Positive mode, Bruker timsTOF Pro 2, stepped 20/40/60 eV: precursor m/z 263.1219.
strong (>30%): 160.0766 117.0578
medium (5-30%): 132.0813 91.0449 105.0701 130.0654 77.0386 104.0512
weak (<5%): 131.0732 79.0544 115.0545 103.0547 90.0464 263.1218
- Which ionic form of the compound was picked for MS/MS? [M+H]+
- Give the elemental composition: C14H18N2OS
- Which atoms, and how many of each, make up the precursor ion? C14H19N2OS+
- Major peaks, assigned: 160.0766 C10H10NO+; 132.0813 C9H10N+; 117.0578 C8H7N+
- Canonical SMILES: C=CCNc1cccc(C(=O)N2CCSCC2)c1
